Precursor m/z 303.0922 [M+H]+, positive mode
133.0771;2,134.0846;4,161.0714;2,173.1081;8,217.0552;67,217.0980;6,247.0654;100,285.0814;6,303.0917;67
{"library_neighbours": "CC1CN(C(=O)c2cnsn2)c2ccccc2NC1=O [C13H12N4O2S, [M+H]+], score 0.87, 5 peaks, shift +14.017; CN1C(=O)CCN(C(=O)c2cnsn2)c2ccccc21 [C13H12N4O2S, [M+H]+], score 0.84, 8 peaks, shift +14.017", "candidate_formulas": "C14H14N4O2S (+3.9 ppm), C17H16FO2P (-7.5 ppm), C11H24ClO3PS (-7.6 ppm); 56 CHNOPSFCl formulas within 10 ppm", "formula": "C14H14N4O2S", "fragments": "285.0814 C14H13N4OS+; 247.0654 C11H11N4OS+; 217.0980 C12H13N2O2+; 217.0552 C10H9N4S+; 173.1081 C11H13N2+; 134.0846 C8H10N2+", "neutral_losses": "H2O (water) to 285.0814", "groups": "amide, lactam, benzene ring", "smiles": "CC1CN(C(=O)c2cnsn2)c2ccccc2N(C)C1=O", "instrument": "Bruker timsTOF Pro 2", "collision_energy": "20 eV", "ccs": "163.8"}
